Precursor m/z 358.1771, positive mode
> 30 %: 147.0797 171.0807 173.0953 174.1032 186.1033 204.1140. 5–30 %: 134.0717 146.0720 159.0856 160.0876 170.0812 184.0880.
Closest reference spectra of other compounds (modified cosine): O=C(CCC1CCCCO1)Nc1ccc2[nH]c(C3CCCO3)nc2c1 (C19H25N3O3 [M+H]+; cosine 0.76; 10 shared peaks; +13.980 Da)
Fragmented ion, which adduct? [M+H]+
Which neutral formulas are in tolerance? C12H29ClN5O3P (+0.5 ppm), C19H23N3O4 (+2.7 ppm), C15H29ClFNO5 (-5.6 ppm), C16H24F5NO2 (-8.1 ppm); 53 CHNOPSFCl formulas within 10 ppm
Deduce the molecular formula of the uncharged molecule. C19H23N3O4
Give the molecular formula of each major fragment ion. 204.1140 C11H14N3O+, 186.1033 C11H12N3+, 174.1032 C10H12N3+
Resolved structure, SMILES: O=C(O)C(C(=O)Nc1ccc2[nH]c(C3CCCO3)nc2c1)C1CCCC1
MS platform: Bruker timsTOF Pro 2
Which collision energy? 60 eV
CCS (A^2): 195.8
